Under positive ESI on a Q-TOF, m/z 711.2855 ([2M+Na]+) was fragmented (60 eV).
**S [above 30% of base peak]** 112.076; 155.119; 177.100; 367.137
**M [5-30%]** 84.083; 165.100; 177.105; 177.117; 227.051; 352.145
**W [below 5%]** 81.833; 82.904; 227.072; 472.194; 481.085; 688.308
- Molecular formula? C17H20N4O4
- Formula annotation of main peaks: 367.137 C17H20N4NaO4+, 177.100 C8H14N2NaO+, 155.119 C8H15N2O+, 112.076 C6H10NO+, 84.083 C5H10N+
- Which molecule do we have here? 1-[2-({[3-(1,3-dioxaindan-5-yl)-1,2,4-oxadiazol-5-yl]methyl}(methyl)amino)ethyl]pyrrolidin-2-one
- Please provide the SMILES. CN(CCN1CCCC1=O)Cc1nc(-c2ccc3c(c2)OCO3)no1
